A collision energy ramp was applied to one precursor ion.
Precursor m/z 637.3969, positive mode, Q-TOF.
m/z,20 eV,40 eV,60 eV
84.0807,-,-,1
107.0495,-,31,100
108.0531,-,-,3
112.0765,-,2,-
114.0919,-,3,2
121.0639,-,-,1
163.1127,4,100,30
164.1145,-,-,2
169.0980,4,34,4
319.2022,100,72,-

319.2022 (C18H27N2O3+) rules the low-energy spectrum, and 107.0495 (C7H7O+) rules the high-energy one.
adduct: [2M+H]+
fragments: 319.2022 C18H27N2O3+, 169.0980 C8H13N2O2+, 163.1127 C11H15O+, 107.0495 C7H7O+
formula: C18H26N2O3
smiles: c1cc(CNC(=O)NC2CC3CCC2O3)ccc1OCC(C)C
name: 1-{[4-(2-methylpropoxy)phenyl]methyl}-3-[(1S,2R,4R)-7-oxabicyclo[2.2.1]heptan-2-yl]urea
